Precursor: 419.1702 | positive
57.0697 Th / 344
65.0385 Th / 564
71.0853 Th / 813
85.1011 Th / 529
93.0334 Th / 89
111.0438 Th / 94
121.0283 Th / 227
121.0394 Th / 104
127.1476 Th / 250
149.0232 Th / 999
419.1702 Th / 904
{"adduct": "[M+Na]+", "formula": "C21H24N4O4", "fragments": "149.0232 C8H5O3+; 121.0283 C7H5O2+; 111.0438 C6H7O2+; 93.0334 C6H5O+; 85.1011 C6H13+; 71.0853 C5H11+; 65.0385 C5H5+; 57.0697 C4H9+", "diagnostic_ions": "57.0697 = butyl cation", "groups": "ester; amide; benzene ring; indole; piperidine", "smiles": "CCOC(=O)C1CCCN(C(=O)Cn2ccc3ccc(-c4nnc(C)o4)cc32)C1", "name": "ETHYL 1-{2-[6-(5-METHYL-1,3,4-OXADIAZOL-2-YL)-1H-INDOL-1-YL]ACETYL}PIPERIDINE-3-CARBOXYLATE", "instrument": "Orbitrap ID-X, MSn scans merged into one pseudo-MS2", "collision_energy": "merged NCE 15/20/40/60"}
